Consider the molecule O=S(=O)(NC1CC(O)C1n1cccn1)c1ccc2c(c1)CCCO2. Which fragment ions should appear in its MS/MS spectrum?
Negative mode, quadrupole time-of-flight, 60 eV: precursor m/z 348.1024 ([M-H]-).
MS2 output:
dominant (over 30%) | 120.045 [C7H6NO-], 184.008 [C7H6NO3S-]
intermediate (5 to 30%) | 93.035 [C6H5O-], 105.034 [C7H5O-], 132.057 [C7H6N3-], 133.065 [C9H9O-], 197.028 [C9H9O3S-], 212.039 [C9H10NO3S-]
Ion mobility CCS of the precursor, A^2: 182.3
